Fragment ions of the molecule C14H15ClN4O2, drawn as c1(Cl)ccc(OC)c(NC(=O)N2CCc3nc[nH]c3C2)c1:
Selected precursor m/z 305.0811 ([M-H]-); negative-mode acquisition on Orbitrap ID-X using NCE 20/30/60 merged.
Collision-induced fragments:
41.9981,35 CNO-;80.0374,97 C4H4N2-;93.0452,259 C5H5N2-;107.0482,152 C5H5N3-;122.0720,1000 C6H8N3-;140.9979,127;156.0217,49 C7H7ClNO-;211.0277,38 C9H8ClN2O2-;305.0820,142
